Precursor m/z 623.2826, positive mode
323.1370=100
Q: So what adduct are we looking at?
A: [2M+Na]+
Q: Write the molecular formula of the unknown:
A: C17H20N2O3
Q: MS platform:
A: Bruker timsTOF Pro 2
Q: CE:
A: 20/40/60 eV combined
Q: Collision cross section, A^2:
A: 252.6
